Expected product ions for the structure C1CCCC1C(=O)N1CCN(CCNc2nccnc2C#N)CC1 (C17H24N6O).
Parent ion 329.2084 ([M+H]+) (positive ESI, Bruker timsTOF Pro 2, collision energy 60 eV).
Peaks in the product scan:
MZ  relative abundance  ion
69.071  46  C5H9+
79.030  48  C4H3N2+
84.082  36  C5H10N+
93.046  120  C5H5N2+
113.108  48  C6H13N2+
120.056  143  C6H6N3+
130.041  55  C7H4N3+
147.067  1000  C7H7N4+
CCS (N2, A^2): 187.9
